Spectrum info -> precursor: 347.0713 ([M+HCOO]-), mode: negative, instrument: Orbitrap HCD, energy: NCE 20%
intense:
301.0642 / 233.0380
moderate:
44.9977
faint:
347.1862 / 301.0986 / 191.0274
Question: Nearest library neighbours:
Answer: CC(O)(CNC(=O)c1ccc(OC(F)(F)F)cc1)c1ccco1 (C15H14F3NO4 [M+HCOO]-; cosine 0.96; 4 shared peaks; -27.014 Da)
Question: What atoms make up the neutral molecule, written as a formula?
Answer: C15H14N2O3S
Question: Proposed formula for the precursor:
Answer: C16H15N2O5S-
Question: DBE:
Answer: 10
Question: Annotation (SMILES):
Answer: CC(O)(CNC(=O)c1ccc2ncsc2c1)c1ccco1
